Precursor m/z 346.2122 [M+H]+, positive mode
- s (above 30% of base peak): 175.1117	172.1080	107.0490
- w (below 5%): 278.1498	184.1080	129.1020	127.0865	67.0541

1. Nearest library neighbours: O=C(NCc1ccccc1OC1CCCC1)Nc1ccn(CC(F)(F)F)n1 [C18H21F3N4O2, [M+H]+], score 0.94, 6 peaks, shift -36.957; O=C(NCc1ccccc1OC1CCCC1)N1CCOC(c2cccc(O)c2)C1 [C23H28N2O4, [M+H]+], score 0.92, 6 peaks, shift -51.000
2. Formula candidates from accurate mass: C17H29F2N3S (-0.3 ppm), C19H27N3O3 (-0.9 ppm), C12H27N9OS (-2.9 ppm); 15 CHNOPSFCl formulas within 5 ppm
3. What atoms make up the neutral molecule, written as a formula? C19H27N3O3
4. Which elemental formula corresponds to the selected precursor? C19H28N3O3+
5. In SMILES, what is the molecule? CC1CN(C(=O)NCc2ccccc2OC2CCCC2)CC(=O)N1C
6. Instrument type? Orbitrap ID-X
7. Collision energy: NCE 20%
